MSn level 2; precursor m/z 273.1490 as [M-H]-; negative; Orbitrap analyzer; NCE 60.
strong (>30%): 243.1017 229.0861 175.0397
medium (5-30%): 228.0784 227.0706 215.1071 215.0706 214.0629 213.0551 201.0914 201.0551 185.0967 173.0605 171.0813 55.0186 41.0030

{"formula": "C17H22O3", "rdbe": "7", "class": "Organooxygen compounds / Carbonyl compounds", "groups": "aldehyde, phenol, benzene ring", "smiles": "CCC(C)C=C(C)C=Cc1cc(O)c(C)c(O)c1C=O"}
